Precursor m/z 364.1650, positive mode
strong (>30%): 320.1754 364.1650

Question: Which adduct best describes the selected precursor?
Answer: [M+H]+
Question: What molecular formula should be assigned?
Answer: C21H21N3O3
Question: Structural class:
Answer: Organoheterocyclic compounds > Quinolines and derivatives > Quinoline carboxylic acids
Question: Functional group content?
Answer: carboxylic acid, benzene ring, pyridine
Question: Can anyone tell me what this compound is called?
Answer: Ozenoxacin
Question: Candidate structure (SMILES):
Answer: CNc1ncc(-c2ccc3c(=O)c(C(=O)O)cn(C4CC4)c3c2C)cc1C
Question: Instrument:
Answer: Orbitrap ID-X
Question: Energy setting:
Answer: NCE 20
